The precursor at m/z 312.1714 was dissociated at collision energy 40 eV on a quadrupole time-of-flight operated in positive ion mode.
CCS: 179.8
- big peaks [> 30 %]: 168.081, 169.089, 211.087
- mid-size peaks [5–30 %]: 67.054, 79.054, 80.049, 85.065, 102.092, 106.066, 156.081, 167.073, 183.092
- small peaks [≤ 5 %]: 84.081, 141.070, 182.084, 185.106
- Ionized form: [M+H]+
- Uncharged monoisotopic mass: 311.1634
- Assigned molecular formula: C18H21N3O2
- Suggested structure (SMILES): O=C(NCC1CCCO1)NC(c1ccccc1)c1ccncc1
